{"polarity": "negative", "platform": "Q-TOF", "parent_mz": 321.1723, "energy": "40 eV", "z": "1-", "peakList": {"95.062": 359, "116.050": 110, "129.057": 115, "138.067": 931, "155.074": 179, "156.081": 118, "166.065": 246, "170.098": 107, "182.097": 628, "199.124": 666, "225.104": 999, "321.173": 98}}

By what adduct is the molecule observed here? [M-H]-. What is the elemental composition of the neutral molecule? C19H22N4O. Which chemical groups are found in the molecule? amide; benzene ring; indole; piperidine; pyrazole. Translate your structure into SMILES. n1[nH]c(C(=O)N2CCCCC2c2cc3ccccc3[nH]2)cc1CC.
